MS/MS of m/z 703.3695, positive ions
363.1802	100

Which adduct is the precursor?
[2M+Na]+
Determine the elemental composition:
C19H24N4O2
Annotate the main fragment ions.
363.1802 C19H24N4NaO2+
Instrument:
Bruker timsTOF Pro 2
CE:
40 eV
CCS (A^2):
256.2
